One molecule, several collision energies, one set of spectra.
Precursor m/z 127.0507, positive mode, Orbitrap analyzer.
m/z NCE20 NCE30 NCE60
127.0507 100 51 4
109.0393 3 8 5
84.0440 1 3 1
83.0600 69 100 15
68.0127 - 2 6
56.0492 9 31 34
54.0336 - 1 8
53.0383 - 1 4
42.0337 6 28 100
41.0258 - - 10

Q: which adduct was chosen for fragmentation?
[M+H]+
Main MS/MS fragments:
83.0600 C4H7N2+
Neutral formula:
C5H6N2O2
Annotation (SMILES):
Cc1[nH]ncc1C(=O)O
